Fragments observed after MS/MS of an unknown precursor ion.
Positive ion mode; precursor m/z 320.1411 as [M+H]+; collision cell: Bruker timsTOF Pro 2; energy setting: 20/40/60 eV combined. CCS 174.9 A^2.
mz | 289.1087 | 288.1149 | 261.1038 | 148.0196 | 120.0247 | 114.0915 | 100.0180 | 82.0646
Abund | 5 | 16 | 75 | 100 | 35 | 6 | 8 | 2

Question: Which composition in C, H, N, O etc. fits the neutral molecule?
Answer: C16H18FN3O3
Question: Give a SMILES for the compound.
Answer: CNC(=O)C1(COC)CCCN1C(=O)c1ccc(F)c(C#N)c1
